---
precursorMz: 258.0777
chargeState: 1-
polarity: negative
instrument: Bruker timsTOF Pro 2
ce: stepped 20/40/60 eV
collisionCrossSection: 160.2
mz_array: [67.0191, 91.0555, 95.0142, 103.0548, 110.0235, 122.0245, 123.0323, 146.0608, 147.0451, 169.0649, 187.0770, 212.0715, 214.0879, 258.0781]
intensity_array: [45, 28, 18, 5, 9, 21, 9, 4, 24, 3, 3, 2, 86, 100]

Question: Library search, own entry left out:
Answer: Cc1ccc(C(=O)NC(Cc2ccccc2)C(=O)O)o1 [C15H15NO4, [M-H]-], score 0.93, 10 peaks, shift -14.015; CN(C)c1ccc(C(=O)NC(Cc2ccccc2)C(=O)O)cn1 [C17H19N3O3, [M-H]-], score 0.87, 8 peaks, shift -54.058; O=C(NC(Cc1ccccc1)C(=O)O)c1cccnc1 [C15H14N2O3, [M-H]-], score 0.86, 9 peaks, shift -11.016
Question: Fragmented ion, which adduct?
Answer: [M-H]-
Question: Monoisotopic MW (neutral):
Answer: 259.0845
Question: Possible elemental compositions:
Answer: C7H19ClN3O3P (-1.1 ppm), C14H13NO4 (+2.0 ppm), C12H15F2NOS (+2.8 ppm), C9H13F4NO3 (+7.0 ppm), C15H14FNS (+7.2 ppm); 21 CHNOPSFCl formulas within 10 ppm
Question: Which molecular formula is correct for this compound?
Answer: C14H13NO4
Question: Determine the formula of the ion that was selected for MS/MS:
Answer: C14H12NO4-
Question: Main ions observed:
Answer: 214.0879 C13H12NO2-; 147.0451 C9H7O2-; 123.0323 C6H5NO2-; 122.0245 C6H4NO2-; 110.0235 C5H4NO2-; 95.0142 C5H3O2-; 91.0555 C7H7-; 67.0191 C4H3O-
Question: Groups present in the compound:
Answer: carboxylic acid, amide, benzene ring, furan
Question: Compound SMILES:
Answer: O=C(NC(Cc1ccccc1)C(=O)O)c1ccco1
